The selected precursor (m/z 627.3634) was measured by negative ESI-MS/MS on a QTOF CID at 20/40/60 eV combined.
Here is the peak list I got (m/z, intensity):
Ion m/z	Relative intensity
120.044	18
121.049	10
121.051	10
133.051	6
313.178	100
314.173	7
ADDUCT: [2M-H]-
PRECURSOR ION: C32H43N12O2-
FORMULA: C16H22N6O
RDBE: 9
GROUPS: aniline nitrogen, nitrile, pyrazole
SMILES: CCn1cc(C2OCCCC2CNc2[nH]nc(C)c2C#N)cn1
